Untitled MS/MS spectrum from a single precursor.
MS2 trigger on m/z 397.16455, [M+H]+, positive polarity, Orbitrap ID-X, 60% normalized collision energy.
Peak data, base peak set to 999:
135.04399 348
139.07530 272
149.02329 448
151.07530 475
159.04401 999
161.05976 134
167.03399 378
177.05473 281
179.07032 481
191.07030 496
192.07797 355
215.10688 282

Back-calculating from [M+H]+, 397.16455 - 1.0073 yields a neutral mass of 396.1573 Da.
At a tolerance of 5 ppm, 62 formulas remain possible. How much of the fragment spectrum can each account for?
C23H24O6 0.0 ppm, 100%
C21H26F2O3S +0.5 ppm, 100%
C20H25FO7 -2.9 ppm, 100%
Rather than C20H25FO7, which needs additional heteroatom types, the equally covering C23H24O6 is selected (0.0 ppm, RDBE 12).
Major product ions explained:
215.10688 C14H15O2+, loss of C9H10O4
192.07797 C11H12O3+, loss of C12H13O3
191.07030 C11H11O3+, loss of C12H14O3
179.07032 C10H11O3+, loss of C13H14O3
177.05473 C10H9O3+, loss of C13H16O3
159.04401 C10H7O2+, loss of C13H18O4
151.07530 C9H11O2+, loss of C14H14O4
149.02329 C8H5O3+, loss of C15H20O3
135.04399 C8H7O2+, loss of C15H18O4
The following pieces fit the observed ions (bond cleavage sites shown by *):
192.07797 *C1COc2cc(OC)c(OC)cc2C1*
191.07030 *C1COc2cc(OC)c(OC)cc2C1*
149.02329 *Oc1cc(OC)c(OC)cc1*
135.04399 *c1cc(OC)c(OC)cc1*
How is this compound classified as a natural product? Shikimates and Phenylpropanoids; Isoflavonoids
In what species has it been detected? Tephrosia candida
The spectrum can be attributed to Dihydrorotenone, C23H24O6, c12cc(OC)c(OC)cc1OCC1Oc3c(ccc4c3CC(C(C)C)O4)C(=O)C21.
